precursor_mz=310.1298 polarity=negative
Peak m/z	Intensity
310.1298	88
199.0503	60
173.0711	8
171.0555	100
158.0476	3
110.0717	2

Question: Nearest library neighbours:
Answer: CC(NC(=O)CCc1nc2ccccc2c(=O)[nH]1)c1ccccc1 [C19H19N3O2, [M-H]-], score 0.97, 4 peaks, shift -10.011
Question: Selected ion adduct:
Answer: [M-H]-
Question: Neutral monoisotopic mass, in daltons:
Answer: 311.1382
Question: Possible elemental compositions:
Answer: C11H17F4N5O (+0.5 ppm), C11H18ClN9 (-0.9 ppm), C16H25NOS2 (-2.2 ppm), C8H18F5N5O2 (-3.2 ppm), C16H17N5O2 (-3.7 ppm); 15 CHNOPSFCl formulas within 5 ppm
Question: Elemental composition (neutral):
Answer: C16H17N5O2
Question: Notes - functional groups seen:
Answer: amide, benzene ring, pyrazole, pyrimidine
Question: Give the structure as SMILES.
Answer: n1c(CCC(=O)Nc2c(C)n[nH]c2C)[nH]c2ccccc2c1=O
Question: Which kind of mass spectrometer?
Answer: Orbitrap ID-X
Question: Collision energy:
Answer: stepped or merged NCE 20/45/60
